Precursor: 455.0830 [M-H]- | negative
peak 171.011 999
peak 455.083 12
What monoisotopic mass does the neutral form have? 456.0911. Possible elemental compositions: C23H21ClN2O4S (-1.7 ppm), C22H13FN8OS (-3.1 ppm), C20H22ClFN2O5S (-4.2 ppm), C13H25ClO15 (+4.6 ppm), C19H19F6O4P (-4.9 ppm); 190 CHNOPSFCl formulas within 5 ppm. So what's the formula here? C23H21ClN2O4S. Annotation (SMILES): COc1ccc(S(=O)(=O)N2CCCc3cc(NC(=O)c4ccccc4Cl)ccc32)cc1. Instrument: Orbitrap ID-X. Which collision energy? NCE 15.
